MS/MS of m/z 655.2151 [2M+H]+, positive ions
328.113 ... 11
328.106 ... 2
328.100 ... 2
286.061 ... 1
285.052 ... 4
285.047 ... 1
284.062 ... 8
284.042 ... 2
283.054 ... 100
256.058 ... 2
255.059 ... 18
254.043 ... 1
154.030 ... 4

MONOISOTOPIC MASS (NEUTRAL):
327.1041
Neutral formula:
C17H17N3O2S
Annotated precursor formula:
C34H35N6O4S2+
Output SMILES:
O(c1cccc(C(=O)N(C)C)c1)c1ncnc2sc(CC)cc12
Which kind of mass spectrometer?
Bruker timsTOF Pro 2
CE:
60 eV
CCS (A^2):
244.8
